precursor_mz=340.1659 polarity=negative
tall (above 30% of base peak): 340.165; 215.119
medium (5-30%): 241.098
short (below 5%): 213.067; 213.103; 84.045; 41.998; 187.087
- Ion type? [M-H]-
- Monoisotopic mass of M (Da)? 341.1739
- So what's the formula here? C19H23N3O3
- Annotate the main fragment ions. 241.098 C14H13N2O2-; 215.119 C13H15N2O-; 213.103 C13H13N2O-; 213.067 C12H9N2O2-
- Compound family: Organic acids and derivatives > Carboxylic acids and derivatives > Amino acids, peptides, and analogues
- Identify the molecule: Coluracetam
- Resolved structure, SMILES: Cc1oc2nc3c(c(NC(=O)CN4CCCC4=O)c2c1C)CCCC3
- MS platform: Orbitrap ID-X, MSn scans merged into one pseudo-MS2
- Energy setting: stepped or merged NCE 20/40/60
